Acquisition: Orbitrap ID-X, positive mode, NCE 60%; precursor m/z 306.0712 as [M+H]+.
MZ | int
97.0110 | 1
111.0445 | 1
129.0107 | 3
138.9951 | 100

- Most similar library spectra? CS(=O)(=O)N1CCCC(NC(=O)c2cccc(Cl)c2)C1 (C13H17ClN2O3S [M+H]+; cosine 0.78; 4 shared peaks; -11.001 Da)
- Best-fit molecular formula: C16H16ClNOS
- Enter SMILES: O=C(c1ccccc1Cl)N1CCC(c2ccsc2)CC1
